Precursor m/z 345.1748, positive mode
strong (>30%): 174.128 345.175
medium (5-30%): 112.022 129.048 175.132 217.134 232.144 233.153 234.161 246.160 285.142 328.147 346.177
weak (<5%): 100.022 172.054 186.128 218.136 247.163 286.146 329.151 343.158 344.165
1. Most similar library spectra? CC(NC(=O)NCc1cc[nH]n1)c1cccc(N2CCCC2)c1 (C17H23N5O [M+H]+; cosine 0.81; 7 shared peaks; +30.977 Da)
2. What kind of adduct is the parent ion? [M+H]+
3. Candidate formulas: C18H24N4OS (+1.3 ppm), C13H19F3N8 (-2.8 ppm), C16H29N2O2PS (-3.5 ppm), C17H29ClN2OS (-4.0 ppm), C15H22F2N4O3 (+4.4 ppm); 50 CHNOPSFCl formulas within 10 ppm
4. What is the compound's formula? C18H24N4OS
5. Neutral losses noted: H3N (ammonia) to 328.147
6. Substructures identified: aniline nitrogen, urea, benzene ring, pyrrolidine, thiazole
7. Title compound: 3-[(2-methyl-1,3-thiazol-5-yl)methyl]-1-{1-[3-(pyrrolidin-1-yl)phenyl]ethyl}urea
8. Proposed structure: Cc1ncc(CNC(=O)NC(C)c2cccc(N3CCCC3)c2)s1
9. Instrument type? Bruker timsTOF Pro 2
10. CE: 20 eV
11. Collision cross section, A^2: 175.4
